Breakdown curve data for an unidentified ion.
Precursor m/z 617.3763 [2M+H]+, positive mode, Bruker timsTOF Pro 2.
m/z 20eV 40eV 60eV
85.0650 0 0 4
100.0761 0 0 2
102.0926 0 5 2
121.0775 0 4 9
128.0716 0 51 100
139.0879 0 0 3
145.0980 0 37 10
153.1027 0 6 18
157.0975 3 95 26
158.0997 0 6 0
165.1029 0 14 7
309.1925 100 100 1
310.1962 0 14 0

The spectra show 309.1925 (C15H25N4O3+) as the strongest signal at low energy, with 128.0716 (C6H10NO2+) taking its place at high energy.
Question: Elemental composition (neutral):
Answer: C15H24N4O3
Question: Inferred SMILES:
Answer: C1CCC(CO)N1C(=O)NCC1CCCOC1c1cn[nH]c1
